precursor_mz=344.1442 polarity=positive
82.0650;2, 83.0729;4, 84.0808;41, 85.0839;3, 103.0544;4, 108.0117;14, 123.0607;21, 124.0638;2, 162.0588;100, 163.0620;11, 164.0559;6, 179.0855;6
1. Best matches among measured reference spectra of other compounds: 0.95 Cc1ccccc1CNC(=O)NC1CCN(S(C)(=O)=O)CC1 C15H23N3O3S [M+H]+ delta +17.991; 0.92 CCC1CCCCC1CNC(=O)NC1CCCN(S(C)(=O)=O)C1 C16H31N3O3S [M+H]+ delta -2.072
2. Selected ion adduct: [M+H]+
3. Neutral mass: 343.1366
4. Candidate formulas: C15H22FN3O3S (+1.0 ppm), C23H21NS (-7.4 ppm), C10H20F3N7OS (-9.6 ppm); 57 CHNOPSFCl formulas within 10 ppm
5. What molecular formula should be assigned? C15H22FN3O3S
6. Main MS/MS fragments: 162.0588 C6H12NO2S+; 123.0607 C8H8F+; 84.0808 C5H10N+
7. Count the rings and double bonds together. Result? 6
8. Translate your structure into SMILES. O=S(C)(=O)N1CCCC(NC(=O)NCCc2ccc(F)cc2)C1
9. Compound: 1-[2-(4-fluorophenyl)ethyl]-3-(1-methanesulfonylpiperidin-3-yl)urea
10. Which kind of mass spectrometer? Bruker timsTOF Pro 2
11. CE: 40 eV
12. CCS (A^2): 173.1
